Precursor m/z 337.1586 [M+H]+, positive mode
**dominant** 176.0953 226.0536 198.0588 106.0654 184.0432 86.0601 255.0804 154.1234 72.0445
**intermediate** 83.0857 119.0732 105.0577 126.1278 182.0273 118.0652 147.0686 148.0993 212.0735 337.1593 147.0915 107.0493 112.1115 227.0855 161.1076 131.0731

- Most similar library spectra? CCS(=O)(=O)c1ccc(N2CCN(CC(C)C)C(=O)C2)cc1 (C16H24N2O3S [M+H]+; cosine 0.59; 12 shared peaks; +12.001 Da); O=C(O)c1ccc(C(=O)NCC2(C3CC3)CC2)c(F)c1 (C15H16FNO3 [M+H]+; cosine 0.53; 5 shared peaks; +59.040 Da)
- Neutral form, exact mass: 336.1508
- Chemical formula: C17H24N2O3S
- Enter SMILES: CS(=O)(=O)c1ccc(N2CCN(CC3CCCC3)C(=O)C2)cc1
- Instrument: Bruker timsTOF Pro 2
- CE: 40 eV
- Collision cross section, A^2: 189.7
